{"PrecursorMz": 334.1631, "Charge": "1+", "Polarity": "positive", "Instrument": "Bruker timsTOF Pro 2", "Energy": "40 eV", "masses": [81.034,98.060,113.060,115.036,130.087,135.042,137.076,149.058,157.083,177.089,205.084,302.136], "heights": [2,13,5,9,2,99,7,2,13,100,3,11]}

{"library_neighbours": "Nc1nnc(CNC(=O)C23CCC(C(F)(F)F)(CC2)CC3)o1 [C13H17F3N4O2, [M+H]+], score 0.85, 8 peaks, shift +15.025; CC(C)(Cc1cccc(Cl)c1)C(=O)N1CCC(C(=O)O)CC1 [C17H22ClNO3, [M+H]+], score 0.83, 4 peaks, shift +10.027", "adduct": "[M+H]+", "neutral_mass": "333.1552", "candidate_formulas": "C13H23F4NO4 (-1.5 ppm), C16H22F3NO3 (+1.9 ppm), C12H21F2N7S (+3.3 ppm), C9H25FN5O5P (-5.7 ppm), C22H20FNO (+8.8 ppm); 40 CHNOPSFCl formulas within 10 ppm", "formula": "C16H22F3NO3", "precursor_ion": "C16H23F3NO3+", "fragments": "177.089 C9H12F3+; 135.042 C6H6F3+; 98.060 C5H8NO+", "groups": "ester; amide; methoxy; trifluoromethyl", "smiles": "FC(F)(F)C1C2CCC(CC2)C1C(=O)NCC1(C(=O)OC)CC1"}
